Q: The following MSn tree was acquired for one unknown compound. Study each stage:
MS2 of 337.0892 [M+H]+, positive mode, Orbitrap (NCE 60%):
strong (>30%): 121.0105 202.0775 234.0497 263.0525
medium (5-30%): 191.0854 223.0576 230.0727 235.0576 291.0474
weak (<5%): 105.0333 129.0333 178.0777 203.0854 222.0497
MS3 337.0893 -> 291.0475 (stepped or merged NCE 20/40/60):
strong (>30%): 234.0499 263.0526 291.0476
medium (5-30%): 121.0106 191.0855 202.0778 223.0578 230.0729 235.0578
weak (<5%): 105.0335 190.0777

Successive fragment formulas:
C20H17O3S+ -(C2H6O)-> C18H11O2S+
{"formula": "C20H16O3S", "smiles": "CCOC(=O)c1c(-c2ccccc2)cc(-c2ccccc2)sc1=O", "name": "ethyl 2-oxo-4,6-diphenyl-2H-thiopyran-3-carboxylate"}
